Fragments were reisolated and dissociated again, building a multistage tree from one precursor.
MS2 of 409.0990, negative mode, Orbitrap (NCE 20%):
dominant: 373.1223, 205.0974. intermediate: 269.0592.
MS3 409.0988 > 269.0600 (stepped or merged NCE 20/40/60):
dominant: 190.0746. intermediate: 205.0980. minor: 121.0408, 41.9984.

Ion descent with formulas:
C19H22ClN2O4S- -(C8H9Cl)-> C11H13N2O4S-
Adduct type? [M+Cl]-. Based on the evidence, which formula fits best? C19H22N2O4S. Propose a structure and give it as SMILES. COc1ccc(NS(=O)(=O)CCc2ccccc2)cc1N1CCCC1=O.
